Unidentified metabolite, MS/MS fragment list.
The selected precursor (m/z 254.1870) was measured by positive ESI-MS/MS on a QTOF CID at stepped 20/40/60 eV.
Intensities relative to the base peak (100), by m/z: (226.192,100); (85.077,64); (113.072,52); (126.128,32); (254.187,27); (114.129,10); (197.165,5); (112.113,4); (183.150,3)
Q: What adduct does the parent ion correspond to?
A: [M+H]+
Q: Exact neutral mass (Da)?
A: 253.1790
Q: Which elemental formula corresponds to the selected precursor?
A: C13H24N3O2+
Q: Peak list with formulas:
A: 226.192 C12H24N3O+; 197.165 C11H21N2O+; 126.128 C8H16N+; 114.129 C7H16N+; 113.072 C5H9N2O+; 112.113 C7H14N+; 85.077 C4H9N2+
Q: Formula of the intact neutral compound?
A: C13H23N3O2
Q: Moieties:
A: amide; lactam; tertiary amine; piperidine; piperazine
Q: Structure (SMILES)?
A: CCC1CCN(C(=O)CN2CCNC(=O)C2)CC1
Q: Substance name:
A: 4-[2-(4-ethylpiperidin-1-yl)-2-oxoethyl]piperazin-2-one
